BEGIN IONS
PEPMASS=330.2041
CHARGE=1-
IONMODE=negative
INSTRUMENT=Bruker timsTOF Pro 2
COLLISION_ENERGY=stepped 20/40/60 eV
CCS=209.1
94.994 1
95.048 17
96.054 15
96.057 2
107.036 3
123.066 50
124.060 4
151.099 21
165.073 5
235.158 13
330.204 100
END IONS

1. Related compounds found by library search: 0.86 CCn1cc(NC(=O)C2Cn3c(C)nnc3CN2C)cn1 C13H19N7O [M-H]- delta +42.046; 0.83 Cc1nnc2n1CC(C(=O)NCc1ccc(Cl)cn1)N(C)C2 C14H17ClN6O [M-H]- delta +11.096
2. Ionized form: [M-H]-
3. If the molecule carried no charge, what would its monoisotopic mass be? 331.2121
4. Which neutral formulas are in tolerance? C16H25N7O (-2.1 ppm), C18H34ClNS (+4.0 ppm), C13H26FN7O2 (-5.5 ppm); 16 CHNOPSFCl formulas within 10 ppm
5. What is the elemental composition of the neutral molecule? C16H25N7O
6. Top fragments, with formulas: 235.158 C12H19N4O-; 151.099 C7H11N4-; 123.066 C5H7N4-; 107.036 C4H3N4-
7. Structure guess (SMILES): O=C(Nc1cnn(CC(C)C)c1C)C1Cn2c(C)nnc2CN1C
